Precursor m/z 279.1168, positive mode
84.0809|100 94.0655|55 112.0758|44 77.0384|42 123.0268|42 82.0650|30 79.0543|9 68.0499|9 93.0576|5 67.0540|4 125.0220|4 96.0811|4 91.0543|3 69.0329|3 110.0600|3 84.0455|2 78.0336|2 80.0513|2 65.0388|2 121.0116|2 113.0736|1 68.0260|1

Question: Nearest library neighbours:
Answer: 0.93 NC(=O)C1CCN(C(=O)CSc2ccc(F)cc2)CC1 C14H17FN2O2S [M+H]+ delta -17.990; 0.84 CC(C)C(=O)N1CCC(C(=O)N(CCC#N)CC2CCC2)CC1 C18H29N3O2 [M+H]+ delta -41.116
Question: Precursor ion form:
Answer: [M+H]+
Question: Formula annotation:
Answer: C14H18N2O2S
Question: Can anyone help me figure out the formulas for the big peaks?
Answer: 123.0268 C7H7S+; 112.0758 C6H10NO+; 94.0655 C6H8N+; 84.0809 C5H10N+; 77.0384 C6H5+
Question: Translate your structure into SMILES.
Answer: c1ccccc1SCC(=O)N1CCC(C(N)=O)CC1
Question: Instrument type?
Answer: Bruker timsTOF Pro 2
Question: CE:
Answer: 60 eV
Question: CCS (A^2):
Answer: 162.0
